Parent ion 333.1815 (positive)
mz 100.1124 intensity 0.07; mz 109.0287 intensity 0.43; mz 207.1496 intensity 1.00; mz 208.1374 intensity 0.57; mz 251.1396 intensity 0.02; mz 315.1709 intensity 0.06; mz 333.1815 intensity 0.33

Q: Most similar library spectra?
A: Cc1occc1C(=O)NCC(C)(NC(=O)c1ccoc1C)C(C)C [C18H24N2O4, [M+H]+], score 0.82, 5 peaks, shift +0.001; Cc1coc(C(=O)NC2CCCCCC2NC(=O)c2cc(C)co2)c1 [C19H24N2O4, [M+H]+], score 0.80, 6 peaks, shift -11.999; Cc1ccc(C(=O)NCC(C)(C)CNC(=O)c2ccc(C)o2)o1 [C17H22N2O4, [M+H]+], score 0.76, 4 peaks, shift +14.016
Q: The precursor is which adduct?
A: [M+H]+
Q: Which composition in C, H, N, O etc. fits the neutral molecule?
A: C18H24N2O4
Q: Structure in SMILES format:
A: CC(C)CC(CNC(=O)c1ccoc1C)NC(=O)c1ccoc1C
Q: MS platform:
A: Bruker timsTOF Pro 2
Q: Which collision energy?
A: 20 eV
Q: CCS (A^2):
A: 182.5
